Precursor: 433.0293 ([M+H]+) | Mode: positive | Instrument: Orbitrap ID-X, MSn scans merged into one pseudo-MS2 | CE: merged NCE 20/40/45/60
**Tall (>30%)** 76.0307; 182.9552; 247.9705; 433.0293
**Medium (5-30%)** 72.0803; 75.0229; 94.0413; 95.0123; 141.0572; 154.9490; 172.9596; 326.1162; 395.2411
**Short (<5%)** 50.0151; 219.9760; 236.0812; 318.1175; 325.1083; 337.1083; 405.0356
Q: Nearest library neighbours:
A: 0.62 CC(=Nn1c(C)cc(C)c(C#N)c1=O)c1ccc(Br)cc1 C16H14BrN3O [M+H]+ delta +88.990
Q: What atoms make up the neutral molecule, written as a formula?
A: C21H13BrN4O2
Q: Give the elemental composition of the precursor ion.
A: C21H14BrN4O2+
Q: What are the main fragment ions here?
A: 337.1083 C21H13N4O+, 326.1162 C20H14N4O+, 154.9490 C6H4Br+, 76.0307 C6H4+, 75.0229 C6H3+
Q: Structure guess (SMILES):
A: O=c1c2cnn(-c3ccccc3)c2nc(-c2ccco2)n1-c1ccc(Br)cc1
